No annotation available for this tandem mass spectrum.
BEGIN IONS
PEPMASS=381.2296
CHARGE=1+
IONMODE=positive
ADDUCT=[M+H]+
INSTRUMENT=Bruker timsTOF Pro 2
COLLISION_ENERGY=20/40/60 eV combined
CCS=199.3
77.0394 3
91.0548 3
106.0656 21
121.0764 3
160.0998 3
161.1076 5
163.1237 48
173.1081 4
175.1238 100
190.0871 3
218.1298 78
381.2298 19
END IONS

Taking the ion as [M+H]+, the neutral mass is 381.2296 - 1.0073 = 380.2223 Da.
10 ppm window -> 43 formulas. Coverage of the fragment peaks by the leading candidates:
C19H29FN4O3 -0.1 ppm, 100%
C20H33N2O3P -1.5 ppm, 100%
C21H33ClN2O2 -1.9 ppm, 100%
C22H28N4O2 +2.9 ppm, 100%
Result: C22H28N4O2 (+2.9 ppm, RDBE 11). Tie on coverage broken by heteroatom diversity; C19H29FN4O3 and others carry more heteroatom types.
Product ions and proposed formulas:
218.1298 C12H16N3O+, loss of C10H13NO
175.1238 C11H15N2+, loss of C11H14N2O2
173.1081 C11H13N2+, loss of C11H16N2O2
163.1237 C10H15N2+, loss of C12H14N2O2
161.1076 C10H13N2+, loss of C12H16N2O2
121.0764 C7H9N2+, loss of C15H20N2O2
106.0656 C7H8N+, loss of C15H21N3O2
Verdict: COC1(c2ccccc2)CN(C(=O)NCc2ccc(C)nc2N2CCCC2)C1 (formula C22H28N4O2).
